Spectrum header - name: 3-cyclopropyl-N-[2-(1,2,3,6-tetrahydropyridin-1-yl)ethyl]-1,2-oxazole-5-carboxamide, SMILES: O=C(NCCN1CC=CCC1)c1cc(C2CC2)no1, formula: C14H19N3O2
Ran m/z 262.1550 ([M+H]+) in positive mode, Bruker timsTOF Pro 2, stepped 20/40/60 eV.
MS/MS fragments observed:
Low abundance (below 5%):
110.097 [C7H12N+] 136.040 [C7H6NO2+] 96.045 [C5H6NO+]
Less abundant (5-30%):
208.109 [C10H14N3O2+] 108.045 [C6H6NO+] 72.045 [C3H6NO+] 84.081 [C5H10N+] 80.050 [C5H6N+]
Abundant (above 30% of base peak):
179.082 [C9H11N2O2+] 262.155 [C14H20N3O2+]
CCS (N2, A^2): 165.2
